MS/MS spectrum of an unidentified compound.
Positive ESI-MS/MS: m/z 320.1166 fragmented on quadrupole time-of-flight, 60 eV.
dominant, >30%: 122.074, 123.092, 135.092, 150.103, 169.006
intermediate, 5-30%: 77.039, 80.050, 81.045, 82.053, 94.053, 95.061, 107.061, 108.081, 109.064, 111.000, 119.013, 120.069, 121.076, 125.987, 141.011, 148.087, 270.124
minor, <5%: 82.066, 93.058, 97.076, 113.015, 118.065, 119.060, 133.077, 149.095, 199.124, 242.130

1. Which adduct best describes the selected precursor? [M+H]+
2. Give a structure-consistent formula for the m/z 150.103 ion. C8H12N3+
3. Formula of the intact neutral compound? C16H18ClN3O2
4. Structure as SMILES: COc1ccc(C(=O)NCc2cnc3n2CCCC3)cc1Cl
